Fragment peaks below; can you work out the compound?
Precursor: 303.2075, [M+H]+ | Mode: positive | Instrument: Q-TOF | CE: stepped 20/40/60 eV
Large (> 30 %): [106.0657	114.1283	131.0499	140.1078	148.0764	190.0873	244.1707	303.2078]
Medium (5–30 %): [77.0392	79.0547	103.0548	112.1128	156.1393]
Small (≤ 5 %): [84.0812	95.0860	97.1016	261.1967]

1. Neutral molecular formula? C18H26N2O2
2. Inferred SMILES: CC(=O)NC(CC(=O)N1CCCCCCC1)c1ccccc1
3. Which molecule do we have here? N-[3-(azocan-1-yl)-3-oxo-1-phenylpropyl]acetamide
